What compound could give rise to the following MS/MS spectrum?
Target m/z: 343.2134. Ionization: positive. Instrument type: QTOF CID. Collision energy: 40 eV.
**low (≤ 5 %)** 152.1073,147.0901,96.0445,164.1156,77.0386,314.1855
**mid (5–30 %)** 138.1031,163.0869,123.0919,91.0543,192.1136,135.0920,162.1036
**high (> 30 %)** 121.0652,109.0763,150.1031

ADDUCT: [M+H]+
FORMULA: C19H26N4O2
SMILES: n1(C)ncc(C2CNCC2C(=O)N(C)Cc2cccc(OC)c2)c1C
